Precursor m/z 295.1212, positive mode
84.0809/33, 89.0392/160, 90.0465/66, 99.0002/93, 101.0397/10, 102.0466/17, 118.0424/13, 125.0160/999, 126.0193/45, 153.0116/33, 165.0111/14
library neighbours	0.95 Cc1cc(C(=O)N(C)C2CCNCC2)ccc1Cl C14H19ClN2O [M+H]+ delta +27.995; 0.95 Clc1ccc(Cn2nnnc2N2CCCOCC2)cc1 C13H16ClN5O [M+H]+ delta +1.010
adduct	[M+H]+
formula	C15H19ClN2O2
fragments	153.0116 C8H6ClO+, 125.0160 C7H6Cl+, 99.0002 C5H4Cl+, 89.0392 C7H5+, 84.0809 C5H10N+
smiles	CNCC1CCN(C(=O)C2Cc3cc(Cl)ccc3O2)C1
name	{[1-(5-chloro-2,3-dihydro-1-benzofuran-2-carbonyl)pyrrolidin-3-yl]methyl}(methyl)amine
instrument	Bruker timsTOF Pro 2
collision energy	60 eV
ccs	164.3
